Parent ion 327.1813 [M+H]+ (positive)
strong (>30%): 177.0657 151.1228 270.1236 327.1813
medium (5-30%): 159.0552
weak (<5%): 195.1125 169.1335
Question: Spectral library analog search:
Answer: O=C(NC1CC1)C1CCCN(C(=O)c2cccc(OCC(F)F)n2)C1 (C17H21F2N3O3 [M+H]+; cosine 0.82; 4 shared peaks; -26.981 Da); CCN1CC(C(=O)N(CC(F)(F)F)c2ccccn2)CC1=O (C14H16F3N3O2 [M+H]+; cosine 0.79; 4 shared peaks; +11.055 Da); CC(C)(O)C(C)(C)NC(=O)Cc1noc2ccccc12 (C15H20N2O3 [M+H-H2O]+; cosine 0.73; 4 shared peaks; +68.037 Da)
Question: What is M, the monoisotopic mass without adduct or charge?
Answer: 326.1743
Question: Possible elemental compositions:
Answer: C18H30OS2 (+0.7 ppm), C18H22N4O2 (-0.8 ppm), C10H24ClFN8O (-1.7 ppm), C13H23ClN8 (+1.8 ppm), C15H23FN4O3 (-4.3 ppm); 17 CHNOPSFCl formulas within 5 ppm
Question: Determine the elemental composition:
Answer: C18H22N4O2
Question: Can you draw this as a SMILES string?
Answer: Cc1cc(C(=O)N2CCCC(C(=O)NC3CC3)C2)c2[nH]ncc2c1
Question: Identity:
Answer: N-cyclopropyl-1-(5-methyl-2H-indazole-7-carbonyl)piperidine-3-carboxamide
Question: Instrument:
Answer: Orbitrap ID-X
Question: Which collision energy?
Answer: NCE 20%
